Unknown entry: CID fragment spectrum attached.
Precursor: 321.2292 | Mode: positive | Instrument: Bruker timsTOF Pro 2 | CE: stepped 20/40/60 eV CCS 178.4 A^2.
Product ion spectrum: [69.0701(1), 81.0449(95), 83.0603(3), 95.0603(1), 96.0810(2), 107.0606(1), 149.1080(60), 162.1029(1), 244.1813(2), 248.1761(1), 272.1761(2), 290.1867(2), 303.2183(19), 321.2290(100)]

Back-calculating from [M+H]+, 321.2292 - 1.0073 yields a neutral mass of 320.2219 Da.
Accurate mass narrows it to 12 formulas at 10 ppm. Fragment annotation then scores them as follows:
C10H28N10S 0.0 ppm, 56%
C17H28N4O2 +2.2 ppm, 99%
C10H25FN10O +7.0 ppm, 66%
C12H26F2N8 -9.1 ppm, 55%
C15H27F3N4 +9.8 ppm, 56%
Chosen: C17H28N4O2. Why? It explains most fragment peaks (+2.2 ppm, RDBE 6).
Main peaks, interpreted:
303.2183 C17H27N4O+, loss of water (H2O)
149.1080 C9H13N2+, loss of C8H16N2O2
83.0603 C4H7N2+, loss of C13H22N2O2
81.0449 C4H5N2+, loss of C13H24N2O2
Candidate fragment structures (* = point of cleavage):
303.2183 *C1(CC(=O)NC)CCCN(Cc2ccn(C3CCCC3)n2)C1
149.1080 *Cc1ccn(C2CCCC2)n1
83.0603 *Cc1ccn(*)n1
81.0449 *Cc1ccn(*)n1
Which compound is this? 2-{1-[(1-cyclopentyl-1H-pyrazol-3-yl)methyl]-3-hydroxypiperidin-3-yl}-N-methylacetamide, C17H28N4O2, SMILES CNC(=O)CC1(O)CCCN(Cc2ccn(C3CCCC3)n2)C1.
